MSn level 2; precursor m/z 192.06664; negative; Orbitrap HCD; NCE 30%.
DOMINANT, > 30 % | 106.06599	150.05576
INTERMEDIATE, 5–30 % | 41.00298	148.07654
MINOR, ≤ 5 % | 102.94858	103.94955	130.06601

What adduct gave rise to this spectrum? [M-H]-. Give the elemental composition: C10H11NO3. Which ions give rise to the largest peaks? 150.05576 C8H8NO2-, 148.07654 C9H10NO-, 130.06601 C9H8N-, 106.06599 C7H8N-, 41.00298 C2HO-. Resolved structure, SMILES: CC(=O)Nc1c(C)cccc1C(=O)O. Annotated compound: 2-Acetamido-3-methylbenzoic acid.
